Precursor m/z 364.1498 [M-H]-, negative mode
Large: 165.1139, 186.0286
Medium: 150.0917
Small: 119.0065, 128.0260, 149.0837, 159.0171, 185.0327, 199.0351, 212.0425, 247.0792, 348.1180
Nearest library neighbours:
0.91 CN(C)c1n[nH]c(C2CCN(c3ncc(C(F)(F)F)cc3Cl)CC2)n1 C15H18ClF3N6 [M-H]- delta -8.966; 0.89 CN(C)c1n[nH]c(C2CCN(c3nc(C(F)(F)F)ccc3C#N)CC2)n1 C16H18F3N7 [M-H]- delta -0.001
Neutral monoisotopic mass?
365.1576
Give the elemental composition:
C16H18F3N7
Ring/double-bond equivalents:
10
Deduced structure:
CN(C)c1n[nH]c(C2CCN(c3ccc(C(F)(F)F)c(C#N)n3)CC2)n1
Instrument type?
Bruker timsTOF Pro 2
Collision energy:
40 eV
CCS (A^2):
212.1
